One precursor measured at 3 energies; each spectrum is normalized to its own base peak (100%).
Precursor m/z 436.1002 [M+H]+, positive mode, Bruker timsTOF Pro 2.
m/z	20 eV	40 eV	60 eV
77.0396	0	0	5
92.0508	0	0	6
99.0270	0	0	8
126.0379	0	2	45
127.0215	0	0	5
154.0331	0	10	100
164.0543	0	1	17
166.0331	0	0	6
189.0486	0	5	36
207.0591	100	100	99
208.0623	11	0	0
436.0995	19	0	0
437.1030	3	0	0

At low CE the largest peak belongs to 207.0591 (C10H11N2OS+); by high CE, 154.0331 (C7H8NOS+) is largest.
- Best-fit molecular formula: C19H21N3O5S2
- Tentative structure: Cc1sc2nc(C(C)OC(=O)CCNS(=O)(=O)c3ccccc3)[nH]c(=O)c2c1C
